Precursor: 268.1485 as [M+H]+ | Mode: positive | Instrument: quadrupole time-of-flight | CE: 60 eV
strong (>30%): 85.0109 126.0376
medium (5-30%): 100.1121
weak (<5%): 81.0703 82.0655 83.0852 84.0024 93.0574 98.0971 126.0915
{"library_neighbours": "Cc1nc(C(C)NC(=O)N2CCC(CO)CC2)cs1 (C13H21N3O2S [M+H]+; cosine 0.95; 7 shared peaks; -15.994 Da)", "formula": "C13H21N3OS", "precursor_ion": "C13H22N3OS+", "rdbe": "5", "smiles": "C1CCCCCN1C(=O)NC(C)c1csc(C)n1"}
